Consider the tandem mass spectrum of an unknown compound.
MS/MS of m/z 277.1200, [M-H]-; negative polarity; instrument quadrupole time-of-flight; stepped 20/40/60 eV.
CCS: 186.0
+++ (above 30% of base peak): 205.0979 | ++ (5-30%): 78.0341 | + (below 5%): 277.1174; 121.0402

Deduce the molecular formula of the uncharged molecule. C14H18N2O4
Which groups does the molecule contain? carboxylic acid; amide; pyridine
Elucidated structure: O=C(O)CCN(CC1CCCO1)C(=O)c1ccncc1
